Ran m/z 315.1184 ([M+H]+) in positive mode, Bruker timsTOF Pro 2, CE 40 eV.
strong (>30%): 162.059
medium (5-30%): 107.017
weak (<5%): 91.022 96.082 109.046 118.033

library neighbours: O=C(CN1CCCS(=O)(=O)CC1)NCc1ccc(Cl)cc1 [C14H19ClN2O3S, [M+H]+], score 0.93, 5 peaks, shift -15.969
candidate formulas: C19H16F2O2 (-2.3 ppm), C14H19FN2O3S (+3.4 ppm), C12H16F2N6S (-4.5 ppm), C9H17F3N6OS (-8.1 ppm); 53 CHNOPSFCl formulas within 10 ppm
formula: C14H19FN2O3S
fragments: 162.059 C6H12NO2S+, 109.046 C7H6F+, 107.017 C3H7O2S+
smiles: O=C(CN1CCCS(=O)(=O)CC1)NCc1ccccc1F
